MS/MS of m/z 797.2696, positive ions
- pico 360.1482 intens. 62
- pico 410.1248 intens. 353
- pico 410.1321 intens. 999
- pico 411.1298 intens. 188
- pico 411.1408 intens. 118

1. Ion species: [2M+Na]+
2. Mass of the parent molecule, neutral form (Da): 387.1394
3. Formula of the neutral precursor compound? C20H19F2N3O3
4. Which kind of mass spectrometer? Bruker timsTOF Pro 2
5. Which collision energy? 60 eV
6. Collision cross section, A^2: 266.3
